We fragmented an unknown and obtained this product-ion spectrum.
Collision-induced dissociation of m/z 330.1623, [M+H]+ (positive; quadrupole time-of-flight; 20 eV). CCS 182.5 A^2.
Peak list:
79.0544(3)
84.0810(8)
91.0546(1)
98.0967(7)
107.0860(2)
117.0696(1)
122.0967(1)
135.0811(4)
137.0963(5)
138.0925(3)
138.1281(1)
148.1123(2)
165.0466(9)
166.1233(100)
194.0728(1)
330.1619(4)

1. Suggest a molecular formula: C18H20FN3O2
2. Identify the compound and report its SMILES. Fc1cccc(-c2nnc(CNC3C4CCOC4C34CCC4)o2)c1
